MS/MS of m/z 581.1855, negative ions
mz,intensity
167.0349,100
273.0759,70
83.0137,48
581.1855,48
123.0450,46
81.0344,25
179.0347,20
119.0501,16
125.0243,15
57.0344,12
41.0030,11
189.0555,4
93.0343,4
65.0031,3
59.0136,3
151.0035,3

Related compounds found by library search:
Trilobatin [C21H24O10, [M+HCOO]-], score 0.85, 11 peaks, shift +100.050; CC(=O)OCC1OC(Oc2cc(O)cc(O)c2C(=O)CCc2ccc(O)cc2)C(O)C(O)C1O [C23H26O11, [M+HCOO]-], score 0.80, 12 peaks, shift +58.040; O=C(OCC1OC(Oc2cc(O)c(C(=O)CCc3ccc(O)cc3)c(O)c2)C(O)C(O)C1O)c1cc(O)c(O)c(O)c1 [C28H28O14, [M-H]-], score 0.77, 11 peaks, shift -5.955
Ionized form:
[M-H]-
Anyone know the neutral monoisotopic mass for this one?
582.1949
Based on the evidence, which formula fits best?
C27H34O14
Exercise: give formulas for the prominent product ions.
273.0759 C15H13O5-, 167.0349 C8H7O4-, 123.0450 C7H7O2-, 83.0137 C4H3O2-, 81.0344 C5H5O-
State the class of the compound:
Flavonoids / Flavonoid glycosides
What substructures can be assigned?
ketone, phenol, alcohol, glycoside, benzene ring
Annotated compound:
naringin dihydrochalcone
Elucidated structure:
CC1OC(OC2C(Oc3cc(O)c(C(=O)CCc4ccc(O)cc4)c(O)c3)OC(CO)C(O)C2O)C(O)C(O)C1O
MS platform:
Orbitrap ID-X, MSn scans merged into one pseudo-MS2
Energy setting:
merged NCE 20/40/45/60
